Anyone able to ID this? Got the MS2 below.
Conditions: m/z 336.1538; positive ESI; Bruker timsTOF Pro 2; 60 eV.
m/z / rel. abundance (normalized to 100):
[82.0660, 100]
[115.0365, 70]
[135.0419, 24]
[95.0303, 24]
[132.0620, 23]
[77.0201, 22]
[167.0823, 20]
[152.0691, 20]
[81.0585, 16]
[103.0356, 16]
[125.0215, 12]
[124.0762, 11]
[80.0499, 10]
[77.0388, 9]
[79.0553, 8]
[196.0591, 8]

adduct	[M+H]+
neutral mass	335.1457
precursor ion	C14H21F3N3O3+
fragments	135.0419 C6H6F3+; 132.0620 C6H8F2N+; 115.0365 C3H6F3O+; 95.0303 C3H5F2O+; 82.0660 C5H8N+
formula	C14H20F3N3O3
rdbe	5
groups	alcohol, urea, piperidine, trifluoromethyl
smiles	Cc1noc(C)c1C(C)NC(=O)N1CCC(O)(C(F)(F)F)CC1
name	N-[1-(3,5-dimethyl-1,2-oxazol-4-yl)ethyl]-4-hydroxy-4-(trifluoromethyl)piperidine-1-carboxamide
